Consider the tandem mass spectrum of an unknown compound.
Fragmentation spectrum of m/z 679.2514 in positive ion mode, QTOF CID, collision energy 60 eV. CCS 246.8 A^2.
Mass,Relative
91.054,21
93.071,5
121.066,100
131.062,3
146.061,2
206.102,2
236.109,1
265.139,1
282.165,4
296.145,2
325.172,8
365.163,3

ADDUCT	[2M+H]+
FORMULA	C18H17N3O4
SMILES	c1ccc(OC)c(CNC(=O)Cn2c(-c3ccccc3)noc2=O)c1
